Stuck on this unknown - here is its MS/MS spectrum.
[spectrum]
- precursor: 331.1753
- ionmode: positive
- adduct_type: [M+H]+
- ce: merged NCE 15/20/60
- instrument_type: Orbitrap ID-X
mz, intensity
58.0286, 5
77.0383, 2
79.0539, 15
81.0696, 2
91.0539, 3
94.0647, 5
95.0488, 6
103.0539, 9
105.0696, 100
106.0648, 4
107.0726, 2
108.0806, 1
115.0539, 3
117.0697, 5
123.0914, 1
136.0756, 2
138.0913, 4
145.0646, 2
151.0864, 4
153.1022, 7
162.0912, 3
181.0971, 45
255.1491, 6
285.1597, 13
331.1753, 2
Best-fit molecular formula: C17H22N4O3
Report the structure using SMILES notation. n1nc(C2(O)CCOCC2)cn1CC(=O)NC(C)c1ccccc1
